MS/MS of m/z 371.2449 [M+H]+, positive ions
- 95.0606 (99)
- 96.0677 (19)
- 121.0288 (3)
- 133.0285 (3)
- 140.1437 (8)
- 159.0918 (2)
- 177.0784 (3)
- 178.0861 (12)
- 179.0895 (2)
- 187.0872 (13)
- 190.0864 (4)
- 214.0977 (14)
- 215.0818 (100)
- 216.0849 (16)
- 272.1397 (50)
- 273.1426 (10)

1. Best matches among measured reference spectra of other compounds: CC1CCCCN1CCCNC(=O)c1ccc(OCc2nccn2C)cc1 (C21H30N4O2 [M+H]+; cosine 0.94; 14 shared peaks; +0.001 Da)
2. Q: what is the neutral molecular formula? C21H30N4O2
3. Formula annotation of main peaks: 272.1397 C15H18N3O2+, 215.0818 C12H11N2O2+, 214.0977 C12H12N3O+, 190.0864 C11H12NO2+, 187.0872 C11H11N2O+, 178.0861 C10H12NO2+, 140.1437 C9H18N+, 95.0606 C5H7N2+
4. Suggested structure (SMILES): CC1CCCN(C(C)CNC(=O)c2ccc(OCc3nccn3C)cc2)C1
5. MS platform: Bruker timsTOF Pro 2
6. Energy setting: 40 eV
7. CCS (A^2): 201.7
